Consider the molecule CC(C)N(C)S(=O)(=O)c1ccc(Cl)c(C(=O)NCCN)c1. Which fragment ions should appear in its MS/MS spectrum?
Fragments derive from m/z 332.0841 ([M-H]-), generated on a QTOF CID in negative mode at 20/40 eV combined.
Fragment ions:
> 151.0520  67
> 246.0359  999 [C10H13ClNO2S-]
> 246.0414  218
> 264.1314  51
CCS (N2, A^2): 176.4
